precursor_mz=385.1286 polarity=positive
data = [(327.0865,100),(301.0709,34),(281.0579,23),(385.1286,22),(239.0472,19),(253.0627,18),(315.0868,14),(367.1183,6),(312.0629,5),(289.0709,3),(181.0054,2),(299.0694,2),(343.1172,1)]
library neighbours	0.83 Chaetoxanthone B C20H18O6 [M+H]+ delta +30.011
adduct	[M+H]+
candidate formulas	C16H17N8O2P (+0.3 ppm), C21H20O7 (+1.1 ppm), C22H24O2S2 (-1.2 ppm), C15H27ClFN2O2PS (+2.6 ppm); 69 CHNOPSFCl formulas within 5 ppm
formula	C21H20O7
precursor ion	C21H21O7+
class	1-benzopyrans
smiles	Oc1c2c(c(OC)c3oc4cccc(OC)c4c(=O)c13)OC1(C)CCCC2O1
instrument	Orbitrap ID-X
collision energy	30% (normalized)
